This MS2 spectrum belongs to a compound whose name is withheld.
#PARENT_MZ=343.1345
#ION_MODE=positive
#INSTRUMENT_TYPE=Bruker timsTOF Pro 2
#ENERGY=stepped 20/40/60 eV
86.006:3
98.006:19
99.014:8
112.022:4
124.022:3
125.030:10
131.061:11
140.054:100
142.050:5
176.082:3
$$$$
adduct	[M+H]+
neutral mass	342.1263
precursor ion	C16H19N6OS+
fragments	140.054 C7H10NS+; 125.030 C6H7NS+; 112.022 C5H6NS+
formula	C16H18N6OS
rdbe	11
groups	amide; benzene ring; thiazole
smiles	CCC(C)(NC(=O)Cc1ccc(-n2cnnn2)cc1)c1nccs1
name	2-[4-(1H-1,2,3,4-tetrazol-1-yl)phenyl]-N-[2-(1,3-thiazol-2-yl)butan-2-yl]acetamide
